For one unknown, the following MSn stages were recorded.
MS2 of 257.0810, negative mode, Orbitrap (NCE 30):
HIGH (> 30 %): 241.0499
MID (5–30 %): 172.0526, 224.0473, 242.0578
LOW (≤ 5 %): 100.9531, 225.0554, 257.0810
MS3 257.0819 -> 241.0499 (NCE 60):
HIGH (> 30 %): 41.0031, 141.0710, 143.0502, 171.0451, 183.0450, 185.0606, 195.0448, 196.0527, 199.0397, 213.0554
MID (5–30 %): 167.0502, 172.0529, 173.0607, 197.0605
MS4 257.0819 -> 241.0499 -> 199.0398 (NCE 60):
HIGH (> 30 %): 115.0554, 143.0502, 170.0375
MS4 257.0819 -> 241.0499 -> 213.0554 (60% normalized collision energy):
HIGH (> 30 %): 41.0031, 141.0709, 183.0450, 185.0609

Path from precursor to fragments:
C15H13O4- -(CH4)-> C14H9O4- -(C2H2O)-> C12H7O3-
C15H13O4- -(CH4)-> C14H9O4- -(CO)-> C13H9O3-
1. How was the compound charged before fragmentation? [M-H]-
2. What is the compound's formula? C15H14O4
3. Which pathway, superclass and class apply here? Shikimates and Phenylpropanoids; Stilbenoids; Monomeric stilbenes
4. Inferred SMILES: COc1ccc(C=Cc2cc(O)cc(O)c2)cc1O
5. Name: Rhapontigenin
6. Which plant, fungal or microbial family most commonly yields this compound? Polygonaceae
